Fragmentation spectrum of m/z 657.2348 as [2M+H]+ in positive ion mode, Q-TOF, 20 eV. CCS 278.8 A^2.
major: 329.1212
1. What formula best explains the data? C17H14F2N4O
2. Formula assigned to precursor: C34H29F4N8O2+
3. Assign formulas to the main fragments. 329.1212 C17H15F2N4O+
